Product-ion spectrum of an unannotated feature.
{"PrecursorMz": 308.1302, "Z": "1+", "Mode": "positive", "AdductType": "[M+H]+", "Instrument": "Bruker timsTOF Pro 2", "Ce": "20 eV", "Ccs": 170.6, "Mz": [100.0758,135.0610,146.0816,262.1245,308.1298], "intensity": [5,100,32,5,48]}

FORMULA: C16H18FNO4
SMILES: CC1CN(C(=O)C2CCc3cc(F)ccc32)CC(C(=O)O)O1
NAME: rac-(2R,6R)-4-(5-fluoro-2,3-dihydro-1H-indene-1-carbonyl)-6-methylmorpholine-2-carboxylic acid
